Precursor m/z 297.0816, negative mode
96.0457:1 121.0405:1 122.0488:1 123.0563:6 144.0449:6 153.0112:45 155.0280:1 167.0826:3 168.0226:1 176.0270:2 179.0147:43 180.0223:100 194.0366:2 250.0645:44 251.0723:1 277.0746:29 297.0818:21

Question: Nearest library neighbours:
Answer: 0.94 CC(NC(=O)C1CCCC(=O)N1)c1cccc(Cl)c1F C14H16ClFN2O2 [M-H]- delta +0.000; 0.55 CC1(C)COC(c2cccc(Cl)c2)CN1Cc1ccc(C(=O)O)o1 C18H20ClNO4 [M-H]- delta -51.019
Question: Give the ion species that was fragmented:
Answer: [M-H]-
Question: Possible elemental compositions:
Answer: C14H16ClFN2O2 (+1.5 ppm), C10H9F3N8 (-4.5 ppm), C13H19N2O2PS (-5.4 ppm); 45 CHNOPSFCl formulas within 10 ppm
Question: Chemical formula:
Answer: C14H16ClFN2O2
Question: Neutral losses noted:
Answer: FH (hydrogen fluoride) to 277.0746
Question: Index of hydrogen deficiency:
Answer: 7
Question: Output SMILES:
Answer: CC(NC(=O)C1CCCC(=O)N1)c1cc(Cl)ccc1F
Question: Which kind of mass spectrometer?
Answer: Bruker timsTOF Pro 2
Question: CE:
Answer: 20 eV
Question: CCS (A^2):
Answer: 170.2
